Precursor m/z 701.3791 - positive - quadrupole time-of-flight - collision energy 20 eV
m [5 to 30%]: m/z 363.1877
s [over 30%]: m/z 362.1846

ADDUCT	[2M+Na]+
NEUTRAL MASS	339.1947
FORMULA	C20H25N3O2
